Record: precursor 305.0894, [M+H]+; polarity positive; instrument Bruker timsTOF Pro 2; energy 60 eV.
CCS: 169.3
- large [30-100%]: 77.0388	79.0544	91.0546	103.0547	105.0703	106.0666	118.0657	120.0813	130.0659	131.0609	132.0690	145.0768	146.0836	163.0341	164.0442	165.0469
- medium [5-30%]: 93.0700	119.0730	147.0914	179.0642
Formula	C14H16N4S2
Groups	aniline nitrogen; nitrile; thioether; benzene ring
Smiles	Cc1cccc(Nc2nnc(SCCCC#N)s2)c1C
